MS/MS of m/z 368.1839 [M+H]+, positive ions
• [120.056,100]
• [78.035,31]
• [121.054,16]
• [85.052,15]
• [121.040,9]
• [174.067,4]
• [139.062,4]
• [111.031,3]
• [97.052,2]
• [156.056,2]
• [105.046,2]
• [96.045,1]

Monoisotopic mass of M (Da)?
367.1757
Formula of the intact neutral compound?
C18H21N7O2
Top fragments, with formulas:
120.056 C6H6N3+; 85.052 C2H5N4+; 78.035 C5H4N+
Best-matching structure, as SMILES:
c1(-c2noc(CCC(=O)Nc3ncn(C4CCCCC4)n3)n2)ccccn1
Which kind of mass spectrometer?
Bruker timsTOF Pro 2
Which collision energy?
60 eV
Collision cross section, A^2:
189.3
